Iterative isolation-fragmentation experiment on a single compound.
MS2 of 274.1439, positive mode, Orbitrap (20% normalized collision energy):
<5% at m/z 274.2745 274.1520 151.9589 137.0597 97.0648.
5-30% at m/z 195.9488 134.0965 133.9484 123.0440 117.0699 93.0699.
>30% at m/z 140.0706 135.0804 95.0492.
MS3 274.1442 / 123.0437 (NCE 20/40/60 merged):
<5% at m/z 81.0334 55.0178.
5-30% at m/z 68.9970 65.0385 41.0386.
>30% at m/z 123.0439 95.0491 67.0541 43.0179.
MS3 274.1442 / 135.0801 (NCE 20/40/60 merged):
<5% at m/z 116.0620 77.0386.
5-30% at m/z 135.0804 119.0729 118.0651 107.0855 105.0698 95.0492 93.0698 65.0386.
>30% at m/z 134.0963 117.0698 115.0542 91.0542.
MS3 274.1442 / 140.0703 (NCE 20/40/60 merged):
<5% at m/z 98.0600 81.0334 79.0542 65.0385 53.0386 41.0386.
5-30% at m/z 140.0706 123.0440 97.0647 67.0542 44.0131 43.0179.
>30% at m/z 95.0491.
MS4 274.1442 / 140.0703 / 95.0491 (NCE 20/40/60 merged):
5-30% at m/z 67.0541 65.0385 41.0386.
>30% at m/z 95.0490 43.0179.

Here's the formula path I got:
C16H20NO3+, minus C9H13NO gives C7H7O2+
C16H20NO3+, minus C7H9NO2 gives C9H11O+
C16H20NO3+, minus C9H10O gives C7H10NO2+, minus CH3NO gives C6H7O+
1. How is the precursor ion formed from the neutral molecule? [M+H]+
2. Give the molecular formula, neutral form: C16H19NO3
3. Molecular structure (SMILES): c1(C)ccc(CC(=O)NC(CO)c2ccccc2C)o1
